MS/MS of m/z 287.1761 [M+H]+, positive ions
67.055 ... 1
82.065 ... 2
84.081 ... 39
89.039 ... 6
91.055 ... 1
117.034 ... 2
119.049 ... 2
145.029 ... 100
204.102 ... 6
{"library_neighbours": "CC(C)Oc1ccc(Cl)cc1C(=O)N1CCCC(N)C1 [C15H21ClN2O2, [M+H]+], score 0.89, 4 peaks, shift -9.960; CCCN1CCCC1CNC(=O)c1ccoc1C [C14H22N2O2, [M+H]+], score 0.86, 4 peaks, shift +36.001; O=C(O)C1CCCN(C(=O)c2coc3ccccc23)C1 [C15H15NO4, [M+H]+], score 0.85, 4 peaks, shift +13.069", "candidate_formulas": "C12H25F3N2S (-0.8 ppm), C17H22N2O2 (+2.4 ppm), C14H26ClF3 (+4.6 ppm), C10H19FN8O (+7.8 ppm); 16 CHNOPSFCl formulas within 10 ppm", "formula": "C17H22N2O2", "smiles": "CCCN(C(=O)c1coc2ccccc12)C1CCNCC1", "name": "N-(piperidin-4-yl)-N-propyl-1-benzofuran-3-carboxamide", "instrument": "Bruker timsTOF Pro 2", "collision_energy": "40 eV", "ccs": "170.6"}
